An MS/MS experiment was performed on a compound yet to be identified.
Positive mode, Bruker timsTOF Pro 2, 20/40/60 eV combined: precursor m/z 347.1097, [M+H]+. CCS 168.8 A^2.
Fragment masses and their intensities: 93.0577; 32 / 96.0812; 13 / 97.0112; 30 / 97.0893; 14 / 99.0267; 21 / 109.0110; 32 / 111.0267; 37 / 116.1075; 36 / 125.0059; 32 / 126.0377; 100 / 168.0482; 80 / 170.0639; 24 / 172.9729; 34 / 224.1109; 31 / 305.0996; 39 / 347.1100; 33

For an [M+H]+ ion, the uncharged species has mass 347.1097 - 1.0073 = 346.1024 Da.
Entry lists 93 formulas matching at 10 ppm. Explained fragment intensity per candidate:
C12H16F2N6O2S +0.2 ppm, 94%
C14H22N2O4S2 +0.9 ppm, 100%
C13H20FN4O2PS -1.3 ppm, 94%
C14H20ClFN4OS -1.8 ppm, 94%
Record: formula C14H22N2O4S2; mass accuracy +0.9 ppm; RDBE 5; chosen by fragment support.
Proposed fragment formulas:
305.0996 C12H21N2O3S2+, loss of ketene (C2H2O)
168.0482 C8H10NOS+, loss of C6H13NO3S
126.0377 C6H8NS+, loss of C8H15NO4S
116.1075 C6H14NO+, loss of C8H9NO3S2
111.0267 C6H7S+, loss of C8H16N2O4S
Identified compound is N-[2-(5-{[(3S,4S)-3-(hydroxymethyl)-4-methylpyrrolidin-1-yl]sulfonyl}thiophen-2-yl)ethyl]acetamide; C14H22N2O4S2; CC(=O)NCCc1ccc(S(=O)(=O)N2CC(C)C(CO)C2)s1
